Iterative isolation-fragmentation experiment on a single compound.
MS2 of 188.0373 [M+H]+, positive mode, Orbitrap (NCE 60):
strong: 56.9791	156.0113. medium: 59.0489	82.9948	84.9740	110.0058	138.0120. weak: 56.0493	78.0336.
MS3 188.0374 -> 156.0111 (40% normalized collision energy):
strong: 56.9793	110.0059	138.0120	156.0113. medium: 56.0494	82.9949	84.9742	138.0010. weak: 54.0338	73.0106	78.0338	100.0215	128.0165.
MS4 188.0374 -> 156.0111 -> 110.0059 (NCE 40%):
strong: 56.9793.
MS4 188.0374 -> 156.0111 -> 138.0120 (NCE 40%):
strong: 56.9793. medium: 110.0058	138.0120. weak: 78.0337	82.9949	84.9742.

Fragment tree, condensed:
C7H10NO3S+ -(CH4O)-> C6H6NO2S+ -(CH2O2)-> C5H4NS+
{"formula": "C7H9NO3S", "smiles": "COC(C)c1nc(C(=O)O)cs1"}
